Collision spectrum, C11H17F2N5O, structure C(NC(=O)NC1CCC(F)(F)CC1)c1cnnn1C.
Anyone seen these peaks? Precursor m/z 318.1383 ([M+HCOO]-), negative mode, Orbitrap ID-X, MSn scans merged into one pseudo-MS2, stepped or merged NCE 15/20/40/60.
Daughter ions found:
strong (>30%): 44.9978 54.0347 154.0735 252.1267 272.1330
medium (5-30%): 41.9983 82.0410 189.0845 318.1385
weak (<5%): 120.0315 140.0517 169.0782
